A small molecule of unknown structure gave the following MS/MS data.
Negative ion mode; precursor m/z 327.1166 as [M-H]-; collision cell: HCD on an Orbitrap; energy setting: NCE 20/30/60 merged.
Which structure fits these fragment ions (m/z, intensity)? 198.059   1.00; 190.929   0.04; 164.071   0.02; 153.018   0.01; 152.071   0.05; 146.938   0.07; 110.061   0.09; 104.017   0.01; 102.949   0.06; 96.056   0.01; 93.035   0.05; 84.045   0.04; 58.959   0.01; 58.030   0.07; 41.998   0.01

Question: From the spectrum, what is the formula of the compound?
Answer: C18H20N2O2S
Question: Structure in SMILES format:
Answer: c1cc(C)oc1CNC(=O)CCSCc1c[nH]c2ccccc12
